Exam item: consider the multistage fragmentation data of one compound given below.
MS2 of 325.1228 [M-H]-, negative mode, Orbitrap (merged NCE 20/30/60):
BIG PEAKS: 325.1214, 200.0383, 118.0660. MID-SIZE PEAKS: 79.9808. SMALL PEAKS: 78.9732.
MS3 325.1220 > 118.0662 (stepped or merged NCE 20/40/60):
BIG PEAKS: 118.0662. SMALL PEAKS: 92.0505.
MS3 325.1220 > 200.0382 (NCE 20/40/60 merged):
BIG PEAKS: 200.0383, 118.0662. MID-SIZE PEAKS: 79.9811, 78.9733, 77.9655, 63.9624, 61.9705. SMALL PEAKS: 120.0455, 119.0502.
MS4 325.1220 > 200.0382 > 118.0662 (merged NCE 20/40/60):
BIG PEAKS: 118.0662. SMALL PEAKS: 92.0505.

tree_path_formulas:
C15H21N2O4S- -(C7H11NO)-> C8H10NO3S-
Which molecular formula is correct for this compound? C15H22N2O4S. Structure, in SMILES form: C1(NC(=O)NS(=O)(=O)c2ccc(C(C)O)cc2)CCCCC1. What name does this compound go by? Hydroxyhexamide.
